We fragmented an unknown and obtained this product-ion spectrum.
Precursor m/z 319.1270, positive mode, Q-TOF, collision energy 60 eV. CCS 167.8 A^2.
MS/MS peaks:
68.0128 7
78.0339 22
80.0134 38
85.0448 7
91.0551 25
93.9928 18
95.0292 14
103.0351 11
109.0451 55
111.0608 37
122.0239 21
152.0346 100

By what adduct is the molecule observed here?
[M+H]+
Molecular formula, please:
C14H17F3N2O3
Inferred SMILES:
O=C(NC1CCCC(C(F)(F)F)C1)c1noc2c1COCC2
Compound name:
N-[3-(trifluoromethyl)cyclohexyl]-4H,6H,7H-pyrano[3,4-d][1,2]oxazole-3-carboxamide
